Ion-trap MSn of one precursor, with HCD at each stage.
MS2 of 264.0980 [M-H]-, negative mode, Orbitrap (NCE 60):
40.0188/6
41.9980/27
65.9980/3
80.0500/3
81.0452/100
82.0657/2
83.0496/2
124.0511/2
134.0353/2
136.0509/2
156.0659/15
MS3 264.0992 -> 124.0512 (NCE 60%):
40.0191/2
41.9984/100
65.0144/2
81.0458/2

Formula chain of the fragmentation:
C12H14N3O4- -(C7H8O3)-> C5H6N3O-
Chemical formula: C12H15N3O4. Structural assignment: Cc1[nH]ncc1C(=O)N1CC2COCC2(C(=O)O)C1.
